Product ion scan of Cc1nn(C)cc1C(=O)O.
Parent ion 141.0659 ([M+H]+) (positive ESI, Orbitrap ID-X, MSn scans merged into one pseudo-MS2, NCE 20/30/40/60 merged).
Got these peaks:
strong (>30%): 56.0493 97.0758 141.0654
medium (5-30%): 42.0337 82.0284 86.0031 123.0551
